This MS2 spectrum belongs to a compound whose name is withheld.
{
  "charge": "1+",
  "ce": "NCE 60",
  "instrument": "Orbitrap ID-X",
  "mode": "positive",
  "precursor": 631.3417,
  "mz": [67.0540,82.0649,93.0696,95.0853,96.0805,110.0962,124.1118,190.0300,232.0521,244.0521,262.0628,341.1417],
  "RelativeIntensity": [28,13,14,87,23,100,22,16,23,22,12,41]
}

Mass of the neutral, [M+H]+ basis: 631.3417 - 1.0073 = 630.3344 Da
Of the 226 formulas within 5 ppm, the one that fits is C32H47FN6O4S (-3.1 ppm, RDBE 12).
Fragment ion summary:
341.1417 C18H18FN4O2+, loss of C14H30N2O2S
244.0521 C12H7FN3O2+, loss of C20H41N3O2S
232.0521 C11H7FN3O2+, loss of C21H41N3O2S
124.1118 C8H14N+, loss of C24H34FN5O4S
110.0962 C7H12N+, loss of C25H36FN5O4S
96.0805 C6H10N+, loss of C26H38FN5O4S
95.0853 C7H11+, loss of C25H37FN6O4S
93.0696 C7H9+, loss of C25H39FN6O4S
67.0540 C5H7+, loss of C27H41FN6O4S
Likely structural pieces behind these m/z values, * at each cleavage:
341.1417 *C(=O)c1cc(F)ccc1Oc1cncnc1N1CC2(CCN(*)CC2)C1
110.0962 *CC1CCC(N*)CC1
96.0805 *NC1CCC(*)CC1
95.0853 *CC1CCC(*)CC1
Compound: CC(C)N(C(=O)c1cc(F)ccc1Oc1cncnc1N1CC2(CCN(CC3CCC(NS(C)(=O)=O)CC3)CC2)C1)C(C)C; Formula: C32H47FN6O4S
